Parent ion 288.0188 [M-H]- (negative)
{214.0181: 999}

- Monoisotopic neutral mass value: 289.0256
- Formulas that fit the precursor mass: C10H11NO7S (+1.6 ppm), C9H9F2N5S2 (-2.3 ppm), C11H13ClNO4P (-3.4 ppm), C11H4FN5O4 (+4.7 ppm); 23 CHNOPSFCl formulas within 5 ppm
- Give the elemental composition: C10H11NO7S
- Which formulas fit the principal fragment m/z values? 214.0181 C8H8NO4S-
- Elucidated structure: O=C(O)CONS(=O)(=O)c1ccc2c(c1)OCCO2
- Which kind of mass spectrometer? Orbitrap ID-X
- Which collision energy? 20% (normalized)
